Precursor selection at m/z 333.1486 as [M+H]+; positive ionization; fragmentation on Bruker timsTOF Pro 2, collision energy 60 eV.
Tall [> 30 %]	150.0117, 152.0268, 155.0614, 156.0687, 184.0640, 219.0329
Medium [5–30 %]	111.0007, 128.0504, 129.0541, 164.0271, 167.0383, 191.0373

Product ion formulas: 219.0329 C11H8ClN2O+, 191.0373 C10H8ClN2+, 156.0687 C10H8N2+, 111.0007 C6H4Cl+
Looking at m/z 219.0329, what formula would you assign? C11H8ClN2O+
Neutral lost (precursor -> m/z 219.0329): C6H14N2
From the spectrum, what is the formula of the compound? C17H21ClN4O
Best-matching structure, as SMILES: Cc1c(C(=O)N(C)C2CCNCC2)cnn1-c1ccccc1Cl
